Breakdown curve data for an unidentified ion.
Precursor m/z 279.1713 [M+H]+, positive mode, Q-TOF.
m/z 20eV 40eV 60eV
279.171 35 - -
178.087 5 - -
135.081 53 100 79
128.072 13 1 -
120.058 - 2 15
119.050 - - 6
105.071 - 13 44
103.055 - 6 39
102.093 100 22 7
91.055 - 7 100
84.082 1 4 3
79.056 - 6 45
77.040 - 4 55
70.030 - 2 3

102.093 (C5H12NO+) dominates at low energy and 91.055 (C7H7+) at high energy.
- Assigned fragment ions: 135.081 C9H11O+, 128.072 C6H10NO2+, 120.058 C8H8O+, 105.071 C8H9+, 103.055 C8H7+, 102.093 C5H12NO+, 91.055 C7H7+, 79.056 C6H7+
- State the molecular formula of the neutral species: C15H22N2O3
- Which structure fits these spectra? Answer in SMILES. CC1COCCN1C(=O)NCc1cc(C)cc(OC)c1
